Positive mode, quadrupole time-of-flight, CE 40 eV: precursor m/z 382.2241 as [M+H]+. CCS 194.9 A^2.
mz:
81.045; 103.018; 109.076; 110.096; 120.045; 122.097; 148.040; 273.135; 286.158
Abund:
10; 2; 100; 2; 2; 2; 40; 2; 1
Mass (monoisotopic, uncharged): 381.2165. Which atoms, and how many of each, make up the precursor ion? C21H28N5O2+. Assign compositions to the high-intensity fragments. 148.040 C8H6NO2+; 109.076 C6H9N2+; 81.045 C4H5N2+. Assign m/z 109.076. C6H9N2+. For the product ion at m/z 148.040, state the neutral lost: C13H22N4. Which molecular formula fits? C21H27N5O2. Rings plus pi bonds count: 11. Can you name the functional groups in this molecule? amide; secondary amine; benzene ring; piperidine; imidazole. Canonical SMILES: CCn1ccnc1CN(C(=O)c1ccc(C(N)=O)cc1)C1CC12CCNCC2.
